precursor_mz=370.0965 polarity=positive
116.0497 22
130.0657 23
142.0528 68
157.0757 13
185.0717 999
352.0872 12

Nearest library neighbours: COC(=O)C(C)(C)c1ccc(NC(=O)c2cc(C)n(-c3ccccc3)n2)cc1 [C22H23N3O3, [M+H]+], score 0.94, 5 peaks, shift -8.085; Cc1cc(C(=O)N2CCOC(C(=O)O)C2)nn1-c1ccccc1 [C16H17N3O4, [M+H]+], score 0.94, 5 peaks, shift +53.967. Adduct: [M+H]+. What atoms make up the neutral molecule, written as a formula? C19H16ClN3O3. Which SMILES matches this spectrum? COC(=O)c1ccc(NC(=O)c2cc(C)n(-c3ccccc3)n2)cc1Cl. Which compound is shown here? methyl 2-chloro-4-(5-methyl-1-phenyl-1H-pyrazole-3-amido)benzoate. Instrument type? Bruker timsTOF Pro 2. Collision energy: 40 eV. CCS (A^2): 195.3.
